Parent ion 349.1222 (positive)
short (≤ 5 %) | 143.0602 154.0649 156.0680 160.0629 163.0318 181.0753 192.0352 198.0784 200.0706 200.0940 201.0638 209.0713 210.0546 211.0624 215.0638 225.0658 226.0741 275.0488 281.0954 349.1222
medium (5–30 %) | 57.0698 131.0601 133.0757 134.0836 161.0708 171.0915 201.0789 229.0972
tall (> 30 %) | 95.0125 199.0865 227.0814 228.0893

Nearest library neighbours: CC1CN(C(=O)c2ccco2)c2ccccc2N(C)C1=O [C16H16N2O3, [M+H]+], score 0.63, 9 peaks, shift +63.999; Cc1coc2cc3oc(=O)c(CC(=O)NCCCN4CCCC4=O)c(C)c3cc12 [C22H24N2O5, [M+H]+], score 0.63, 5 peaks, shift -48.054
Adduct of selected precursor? [M+H]+
What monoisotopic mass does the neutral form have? 348.1144
Possible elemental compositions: C10H20N8O2S2 (-0.4 ppm), C17H20N2O4S (+1.6 ppm), C15H25O5PS (-3.2 ppm), C12H27Cl2N2O3P (+3.7 ppm), C10H14F6N6O (+4.6 ppm); 47 CHNOPSFCl formulas within 5 ppm
Neutral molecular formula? C17H20N2O4S
Which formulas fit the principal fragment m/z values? 229.0972 C13H13N2O2+, 228.0893 C13H12N2O2+, 227.0814 C13H11N2O2+, 199.0865 C12H11N2O+, 171.0915 C11H11N2+, 161.0708 C9H9N2O+, 133.0757 C8H9N2+, 95.0125 C5H3O2+
2D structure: CC(C)CS(=O)(=O)Nc1ccc2c(c1)N(C(=O)c1ccco1)CC2
Which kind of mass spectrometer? Orbitrap ID-X
Collision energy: 45% (normalized)
